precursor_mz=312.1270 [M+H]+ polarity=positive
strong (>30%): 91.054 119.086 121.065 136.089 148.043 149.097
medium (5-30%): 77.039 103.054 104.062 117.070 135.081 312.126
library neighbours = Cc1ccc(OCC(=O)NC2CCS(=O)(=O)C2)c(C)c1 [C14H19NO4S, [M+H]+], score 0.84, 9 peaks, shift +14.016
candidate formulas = C15H21NO4S (+1.9 ppm), C12H20ClF2N3O2 (-4.8 ppm), C10H19F2N5O2S (-9.7 ppm); 35 CHNOPSFCl formulas within 10 ppm
formula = C15H21NO4S
diagnostic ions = 77.039 = phenyl
smiles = Cc1cc(C)c(OCC(=O)NC2CCS(=O)(=O)C2)c(C)c1
instrument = Bruker timsTOF Pro 2
collision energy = 20/40/60 eV combined
ccs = 176.4
